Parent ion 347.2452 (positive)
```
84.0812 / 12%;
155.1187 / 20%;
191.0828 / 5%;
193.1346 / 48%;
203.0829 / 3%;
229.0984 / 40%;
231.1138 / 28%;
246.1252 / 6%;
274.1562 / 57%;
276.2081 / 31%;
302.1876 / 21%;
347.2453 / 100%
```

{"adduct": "[M+H]+", "formula": "C19H30N4O2", "precursor_ion": "C19H31N4O2+", "fragments": "276.2081 C16H26N3O+; 274.1562 C15H20N3O2+; 231.1138 C13H15N2O2+; 229.0984 C13H13N2O2+; 193.1346 C11H17N2O+", "groups": "amide; aniline nitrogen; urea; benzene ring; piperidine", "smiles": "CCNC(=O)N1CCC(Nc2cccc(C(=O)N(CC)CC)c2)CC1", "name": "4-{[3-(diethylcarbamoyl)phenyl]amino}-N-ethylpiperidine-1-carboxamide", "instrument": "Bruker timsTOF Pro 2", "collision_energy": "20 eV", "ccs": "180.7"}
